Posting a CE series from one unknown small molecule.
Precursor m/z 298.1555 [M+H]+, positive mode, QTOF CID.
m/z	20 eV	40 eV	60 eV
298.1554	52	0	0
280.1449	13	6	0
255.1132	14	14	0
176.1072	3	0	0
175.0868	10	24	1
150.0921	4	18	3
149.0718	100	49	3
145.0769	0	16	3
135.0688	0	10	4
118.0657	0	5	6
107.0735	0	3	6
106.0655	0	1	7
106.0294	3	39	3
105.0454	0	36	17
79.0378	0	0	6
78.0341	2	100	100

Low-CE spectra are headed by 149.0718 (C8H9N2O+); high-CE spectra are headed by 78.0341 (C5H4N+).
Q: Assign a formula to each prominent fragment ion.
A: 280.1449 C17H18N3O+, 255.1132 C15H15N2O2+, 175.0868 C10H11N2O+, 150.0921 C9H12NO+, 149.0718 C8H9N2O+, 145.0769 C9H9N2+, 106.0294 C6H4NO+, 105.0454 C6H5N2+
Q: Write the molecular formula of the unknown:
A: C17H19N3O2
Q: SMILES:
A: COc1cccc(N2CCN(C(=O)c3ccccn3)CC2)c1
